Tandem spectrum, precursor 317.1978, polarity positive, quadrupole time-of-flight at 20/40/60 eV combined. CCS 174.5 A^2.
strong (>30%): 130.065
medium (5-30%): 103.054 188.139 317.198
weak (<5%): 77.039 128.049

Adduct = [M+H]+
Formula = C17H24N4O2
Smiles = C1COC(CN(C)CC(N)=O)CN1Cc1cccc2[nH]ccc12
